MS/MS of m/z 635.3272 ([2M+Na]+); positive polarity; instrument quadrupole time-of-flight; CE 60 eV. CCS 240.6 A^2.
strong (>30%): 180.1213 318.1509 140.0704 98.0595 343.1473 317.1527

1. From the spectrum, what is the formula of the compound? C15H22N4O3
2. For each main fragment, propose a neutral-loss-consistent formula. 140.0704 C7H10NO2+, 98.0595 C5H8NO+
3. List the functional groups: urea, pyrrolidine
4. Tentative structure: N1(C(=O)NCc2noc(C3CC3)n2)CC(C)(C)C2COCC21
